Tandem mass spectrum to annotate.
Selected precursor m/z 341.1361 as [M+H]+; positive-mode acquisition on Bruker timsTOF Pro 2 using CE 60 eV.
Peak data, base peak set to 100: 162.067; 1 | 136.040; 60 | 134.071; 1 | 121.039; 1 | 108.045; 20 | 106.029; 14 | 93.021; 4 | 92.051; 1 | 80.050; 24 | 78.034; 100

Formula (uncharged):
C16H16N6O3
Proposed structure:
COc1ccc(NC(=O)c2cccnc2OC)cc1-n1nnnc1C
